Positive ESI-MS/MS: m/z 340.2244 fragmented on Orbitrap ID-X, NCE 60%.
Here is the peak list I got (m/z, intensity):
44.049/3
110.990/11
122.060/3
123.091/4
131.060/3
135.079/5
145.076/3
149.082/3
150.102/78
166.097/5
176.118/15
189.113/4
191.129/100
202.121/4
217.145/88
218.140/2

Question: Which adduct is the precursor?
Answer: [M+H]+
Question: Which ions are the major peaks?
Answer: 217.145 C12H17N4+, 191.129 C10H15N4+, 176.118 C10H14N3+, 150.102 C8H12N3+, 135.079 C7H9N3+
Question: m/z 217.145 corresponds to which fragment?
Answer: C12H17N4+
Question: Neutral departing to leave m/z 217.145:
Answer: C6H9N3
Question: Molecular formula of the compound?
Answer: C18H25N7
Question: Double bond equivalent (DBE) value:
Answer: 10
Question: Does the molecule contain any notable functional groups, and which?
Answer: aniline nitrogen; piperazine; pyrrolidine; pyrimidine
Question: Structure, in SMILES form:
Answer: n1c(N2CCCC2)ccnc1N1CCN(c2cc(CC)ncn2)CC1
